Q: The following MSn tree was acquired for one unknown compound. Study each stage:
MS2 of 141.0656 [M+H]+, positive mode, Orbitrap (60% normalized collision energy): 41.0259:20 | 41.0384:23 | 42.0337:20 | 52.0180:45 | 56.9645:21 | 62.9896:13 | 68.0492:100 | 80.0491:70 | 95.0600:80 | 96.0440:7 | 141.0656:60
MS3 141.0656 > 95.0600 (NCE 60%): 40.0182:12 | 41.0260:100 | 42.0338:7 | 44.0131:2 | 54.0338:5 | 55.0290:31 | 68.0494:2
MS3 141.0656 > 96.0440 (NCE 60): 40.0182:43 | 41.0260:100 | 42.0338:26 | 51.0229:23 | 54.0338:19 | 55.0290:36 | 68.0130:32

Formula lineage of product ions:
C6H9N2O2+ -(CH2O2)-> C5H7N2+
C6H9N2O2+ -(CH3NO)-> C5H6NO+
- Top-ranked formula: C6H8N2O2
- Predicted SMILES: c1nc(CC)[nH]c1C(=O)O
- Identity: 2-Ethyl-1H-imidazole-4-carboxylic acid
